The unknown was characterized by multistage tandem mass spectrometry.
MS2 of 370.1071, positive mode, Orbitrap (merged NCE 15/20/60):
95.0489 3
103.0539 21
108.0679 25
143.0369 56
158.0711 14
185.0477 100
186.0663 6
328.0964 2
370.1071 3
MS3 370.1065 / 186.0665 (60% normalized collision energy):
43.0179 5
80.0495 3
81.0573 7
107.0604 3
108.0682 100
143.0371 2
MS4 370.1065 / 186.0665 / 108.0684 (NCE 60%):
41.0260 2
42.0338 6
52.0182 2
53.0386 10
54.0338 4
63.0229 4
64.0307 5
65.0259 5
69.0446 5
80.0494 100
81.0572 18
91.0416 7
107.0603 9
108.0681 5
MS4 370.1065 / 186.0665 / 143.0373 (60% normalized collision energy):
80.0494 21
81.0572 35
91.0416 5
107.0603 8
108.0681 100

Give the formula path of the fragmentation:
C18H17ClN5O2+, minus C8H9ClN2O gives C10H8N3O+, minus CH3N2 gives C9H5NO+
ADDUCT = [M+H]+
FORMULA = C18H16ClN5O2
SMILES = CC(=O)Nc1cc(NC(=O)Cc2cnn(-c3ccccc3)n2)ccc1Cl
